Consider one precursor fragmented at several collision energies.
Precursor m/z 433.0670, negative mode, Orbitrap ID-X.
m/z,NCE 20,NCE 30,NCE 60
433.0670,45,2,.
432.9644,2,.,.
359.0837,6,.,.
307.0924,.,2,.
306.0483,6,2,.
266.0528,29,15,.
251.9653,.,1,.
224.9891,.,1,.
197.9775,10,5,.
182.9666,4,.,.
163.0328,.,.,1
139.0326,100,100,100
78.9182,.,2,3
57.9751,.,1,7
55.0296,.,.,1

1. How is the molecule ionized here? [M-H]-
2. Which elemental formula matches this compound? C18H19ClN6OS2
3. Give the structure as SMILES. Cc1cc(C)nc(SCc2nnc(SCC(=O)Nc3cccc(Cl)c3)n2C)n1
